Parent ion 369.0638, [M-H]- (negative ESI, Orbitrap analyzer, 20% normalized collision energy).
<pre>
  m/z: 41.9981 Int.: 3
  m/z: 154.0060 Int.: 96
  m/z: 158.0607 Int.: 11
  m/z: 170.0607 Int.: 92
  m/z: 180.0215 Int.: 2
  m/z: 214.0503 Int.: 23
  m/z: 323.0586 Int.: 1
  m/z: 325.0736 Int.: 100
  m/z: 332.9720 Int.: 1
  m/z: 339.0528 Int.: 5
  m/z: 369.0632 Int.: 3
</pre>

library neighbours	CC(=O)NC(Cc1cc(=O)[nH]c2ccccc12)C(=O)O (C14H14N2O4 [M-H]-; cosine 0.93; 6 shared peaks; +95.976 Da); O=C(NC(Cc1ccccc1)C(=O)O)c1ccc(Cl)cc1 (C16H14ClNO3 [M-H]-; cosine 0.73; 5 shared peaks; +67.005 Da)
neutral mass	370.0720
candidate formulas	C23H9F3N2 (-1.9 ppm), C19H15ClN2O4 (-2.6 ppm), C8H16ClF4N6O2P (+3.7 ppm); 80 CHNOPSFCl formulas within 5 ppm
formula	C19H15ClN2O4
fragments	325.0736 C18H14ClN2O2-, 214.0503 C12H8NO3-, 170.0607 C11H8NO-, 158.0607 C10H8NO-, 154.0060 C7H5ClNO-
neutral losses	CO2 (carbon dioxide) to 325.0736
class	Benzenoids > Benzene and substituted derivatives > Benzoic acids and derivatives
name	rebamipide
smiles	O=C(NC(Cc1cc(=O)[nH]c2ccccc12)C(=O)O)c1ccc(Cl)cc1
